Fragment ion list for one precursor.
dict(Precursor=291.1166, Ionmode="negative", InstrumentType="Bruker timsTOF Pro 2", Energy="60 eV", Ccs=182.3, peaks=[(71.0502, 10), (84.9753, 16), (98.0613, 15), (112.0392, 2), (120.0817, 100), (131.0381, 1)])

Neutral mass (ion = [M-H]-): 291.1166 + 1.0073 = 292.1239 Da.
32 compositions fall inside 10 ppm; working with C15H20N2O2S (-2.3 ppm; RDBE 7).
Explained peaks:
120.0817 C8H10N-, loss of C7H9NO2S
98.0613 C5H8NO-, loss of C10H11NOS
84.9753 C3HOS-, loss of C12H18N2O
71.0502 C4H7O-, loss of C11H12N2OS
Verdict: CCC(=O)N1CSCC1C(=O)Nc1ccc(C)cc1C (formula C15H20N2O2S).
